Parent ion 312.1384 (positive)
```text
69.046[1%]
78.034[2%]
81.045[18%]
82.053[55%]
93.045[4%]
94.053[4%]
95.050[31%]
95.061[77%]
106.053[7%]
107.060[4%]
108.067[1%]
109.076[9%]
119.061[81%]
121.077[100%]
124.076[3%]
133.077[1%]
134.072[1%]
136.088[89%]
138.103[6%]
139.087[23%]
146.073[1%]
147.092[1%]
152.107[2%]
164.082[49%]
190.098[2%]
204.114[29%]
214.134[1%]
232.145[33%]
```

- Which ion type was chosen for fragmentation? [M+H]+
- What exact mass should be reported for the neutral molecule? 311.1304
- Formulas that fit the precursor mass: C14H21N3O3S (+2.4 ppm), C11H19F6NO2 (-2.8 ppm), C12H18FN7S (-5.5 ppm), C16H19F2NO3 (-7.0 ppm), C16H22ClNO3 (+7.4 ppm); 33 CHNOPSFCl formulas within 10 ppm
- Which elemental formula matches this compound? C14H21N3O3S
- Determine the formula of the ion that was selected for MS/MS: C14H22N3O3S+
- Substructures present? amide; sulfone; imidazole
- Structure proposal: C1(C(=O)NC2CCc3nccn3C2)(S(C)(=O)=O)CCCC1
- Instrument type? Bruker timsTOF Pro 2
- Energy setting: 60 eV
- CCS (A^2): 163.6
